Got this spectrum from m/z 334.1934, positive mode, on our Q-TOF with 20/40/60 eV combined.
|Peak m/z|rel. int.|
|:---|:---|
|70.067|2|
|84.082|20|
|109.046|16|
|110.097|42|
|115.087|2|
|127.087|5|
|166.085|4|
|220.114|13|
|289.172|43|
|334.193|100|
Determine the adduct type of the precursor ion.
[M+H]+
Neutral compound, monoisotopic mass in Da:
333.1853
Which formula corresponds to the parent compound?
C18H24FN3O2
Can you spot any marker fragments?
109.046 = fluorobenzyl; 84.082 = tetrahydropyridinium (piperidine type)
Best-matching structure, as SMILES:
C1CN(C(=O)Cc2ccccc2F)CCC1N1CCCC1C(N)=O
